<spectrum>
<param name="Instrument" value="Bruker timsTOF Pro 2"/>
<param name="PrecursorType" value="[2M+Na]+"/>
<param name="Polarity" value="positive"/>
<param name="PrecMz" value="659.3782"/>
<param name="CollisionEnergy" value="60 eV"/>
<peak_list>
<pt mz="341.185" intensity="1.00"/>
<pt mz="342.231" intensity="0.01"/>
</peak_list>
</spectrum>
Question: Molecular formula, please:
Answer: C18H26N2O3
Question: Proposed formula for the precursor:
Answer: C36H52N4NaO6+
